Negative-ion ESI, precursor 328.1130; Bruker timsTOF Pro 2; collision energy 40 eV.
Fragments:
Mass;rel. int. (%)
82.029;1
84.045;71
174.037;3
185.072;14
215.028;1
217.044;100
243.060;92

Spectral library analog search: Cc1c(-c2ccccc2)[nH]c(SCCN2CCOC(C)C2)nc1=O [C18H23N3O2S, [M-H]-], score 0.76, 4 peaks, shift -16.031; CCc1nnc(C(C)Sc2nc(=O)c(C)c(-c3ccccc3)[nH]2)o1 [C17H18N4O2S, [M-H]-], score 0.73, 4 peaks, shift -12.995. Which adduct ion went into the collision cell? [M-H]-. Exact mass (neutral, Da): 329.1198. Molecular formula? C17H19N3O2S. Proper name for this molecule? 5-methyl-2-{[2-(2-oxopyrrolidin-1-yl)ethyl]sulfanyl}-6-phenyl-1,4-dihydropyrimidin-4-one. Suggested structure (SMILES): Cc1c(-c2ccccc2)[nH]c(SCCN2CCCC2=O)nc1=O.
